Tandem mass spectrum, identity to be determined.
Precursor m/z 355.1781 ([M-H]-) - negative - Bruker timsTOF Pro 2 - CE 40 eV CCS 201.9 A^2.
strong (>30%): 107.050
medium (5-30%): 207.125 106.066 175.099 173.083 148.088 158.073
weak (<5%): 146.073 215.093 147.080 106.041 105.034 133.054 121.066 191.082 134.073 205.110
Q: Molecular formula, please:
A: C19H24N4O3
Q: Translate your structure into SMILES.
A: COC1CC(c2nc(C3CC3)n[nH]2)N(C(=O)COc2ccc(C)cc2)C1
Q: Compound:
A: 1-[(2S,4R)-2-(3-cyclopropyl-1H-1,2,4-triazol-5-yl)-4-methoxypyrrolidin-1-yl]-2-(4-methylphenoxy)ethan-1-one
